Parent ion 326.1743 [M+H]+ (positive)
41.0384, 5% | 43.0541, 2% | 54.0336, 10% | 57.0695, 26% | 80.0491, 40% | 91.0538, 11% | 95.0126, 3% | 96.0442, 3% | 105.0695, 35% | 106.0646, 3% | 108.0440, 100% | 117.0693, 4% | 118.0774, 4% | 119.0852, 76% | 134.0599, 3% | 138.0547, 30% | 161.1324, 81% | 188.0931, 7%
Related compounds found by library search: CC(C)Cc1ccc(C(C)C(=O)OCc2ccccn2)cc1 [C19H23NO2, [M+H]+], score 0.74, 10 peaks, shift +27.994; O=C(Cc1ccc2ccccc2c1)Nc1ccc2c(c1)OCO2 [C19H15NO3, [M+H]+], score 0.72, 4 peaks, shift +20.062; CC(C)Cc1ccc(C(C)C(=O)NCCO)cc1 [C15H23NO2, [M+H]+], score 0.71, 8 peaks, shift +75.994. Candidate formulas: C20H23NO3 (-2.4 ppm), C13H20FN7O2 (+2.4 ppm), C11H25FN5O3P (-2.7 ppm); 16 CHNOPSFCl formulas within 5 ppm. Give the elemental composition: C20H23NO3. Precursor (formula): C20H24NO3+. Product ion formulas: 161.1324 C12H17+; 138.0547 C7H8NO2+; 119.0852 C9H11+; 108.0440 C6H6NO+; 105.0695 C8H9+; 91.0538 C7H7+; 80.0491 C5H6N+; 57.0695 C4H9+. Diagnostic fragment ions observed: 91.0538 = benzyl/tropylium; 57.0695 = butyl cation. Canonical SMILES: CC(C)Cc1ccc(C(C)C(=O)Nc2ccc3c(c2)OCO3)cc1. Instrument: Orbitrap ID-X. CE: 60% (normalized).
